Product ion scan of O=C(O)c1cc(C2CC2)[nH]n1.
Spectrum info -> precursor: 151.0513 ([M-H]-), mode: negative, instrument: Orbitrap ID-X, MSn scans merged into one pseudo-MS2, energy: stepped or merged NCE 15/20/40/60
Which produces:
107.0612; 1000 | 65.0142; 153 | 151.0511; 101 |
40.0189; 91 | 66.0346; 62 | 80.0378; 41
